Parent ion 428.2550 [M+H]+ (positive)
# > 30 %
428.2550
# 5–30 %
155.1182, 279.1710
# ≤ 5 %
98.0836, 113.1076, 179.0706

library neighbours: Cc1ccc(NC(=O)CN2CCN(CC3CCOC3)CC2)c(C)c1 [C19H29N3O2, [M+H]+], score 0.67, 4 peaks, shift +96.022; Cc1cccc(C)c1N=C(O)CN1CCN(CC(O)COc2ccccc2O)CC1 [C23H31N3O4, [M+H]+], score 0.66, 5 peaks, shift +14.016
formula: C24H33N3O4
precursor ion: C24H34N3O4+
fragments: 279.1710 C15H23N2O3+; 155.1182 C8H15N2O+
class: Benzenoids > Phenol ethers > Anisoles
smiles: COc1ccccc1OCC(O)CN1CCN(CC(=O)Nc2c(C)cccc2C)CC1
name: ranolazine
instrument: Orbitrap ID-X
collision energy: 20% (normalized)
